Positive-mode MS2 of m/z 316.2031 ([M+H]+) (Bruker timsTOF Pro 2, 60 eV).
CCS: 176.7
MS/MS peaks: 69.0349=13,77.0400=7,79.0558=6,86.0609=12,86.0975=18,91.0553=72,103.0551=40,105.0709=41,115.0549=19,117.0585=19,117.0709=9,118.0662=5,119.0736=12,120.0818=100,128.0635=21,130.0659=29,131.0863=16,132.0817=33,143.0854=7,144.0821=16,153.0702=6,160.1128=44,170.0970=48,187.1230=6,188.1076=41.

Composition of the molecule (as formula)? C18H25N3O2. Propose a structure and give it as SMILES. CN(C(=O)NC(CN1CCCC1=O)c1ccccc1)C1CCC1. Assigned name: 3-cyclobutyl-3-methyl-1-[2-(2-oxopyrrolidin-1-yl)-1-phenylethyl]urea.
